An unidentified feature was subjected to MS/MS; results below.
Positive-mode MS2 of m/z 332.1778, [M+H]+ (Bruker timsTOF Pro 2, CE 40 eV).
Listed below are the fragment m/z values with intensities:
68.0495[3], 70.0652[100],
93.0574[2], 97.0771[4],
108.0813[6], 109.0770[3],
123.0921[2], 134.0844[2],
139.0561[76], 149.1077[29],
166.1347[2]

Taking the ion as [M+H]+, the neutral mass is 332.1778 - 1.0073 = 331.1705 Da.
Formula: C18H22FN3O2, +2.8 ppm, RDBE 9 (one of 37 candidates at 10 ppm).
Fragment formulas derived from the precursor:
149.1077 C9H13N2+, loss of C9H10FNO2
139.0561 C8H8FO+, loss of C10H15N3O
108.0813 C7H10N+, loss of C11H13FN2O2
97.0771 C5H9N2+, loss of C13H14FNO2
70.0652 C4H8N+, loss of C14H15FN2O2; pyrrolinium (proline/pyrrolidine immonium)
68.0495 C4H6N+, loss of C14H17FN2O2
ID: COc1ccc(CC(=O)N2CCCC2c2c(C)n[nH]c2C)cc1F  FORMULA: C18H22FN3O2
